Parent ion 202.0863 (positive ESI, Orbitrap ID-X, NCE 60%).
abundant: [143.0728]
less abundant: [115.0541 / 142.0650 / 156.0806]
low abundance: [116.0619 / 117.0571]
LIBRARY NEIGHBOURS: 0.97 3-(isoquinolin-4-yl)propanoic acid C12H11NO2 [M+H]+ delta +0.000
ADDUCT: [M+H]+
CANDIDATE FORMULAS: C12H11NO2 (+0.2 ppm), C4H13ClFN5O (-1.2 ppm), C7H14F3NS (-4.4 ppm); 5 CHNOPSFCl formulas within 5 ppm
FORMULA: C12H11NO2
PRECURSOR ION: C12H12NO2+
FRAGMENTS: 156.0806 C11H10N+, 143.0728 C10H9N+, 142.0650 C10H8N+
GROUPS: carboxylic acid, benzene ring, pyridine
SMILES: O=C(O)CCc1cnc2ccccc2c1
NAME: 3-(QUINOLIN-3-YL)PROPANOIC ACID
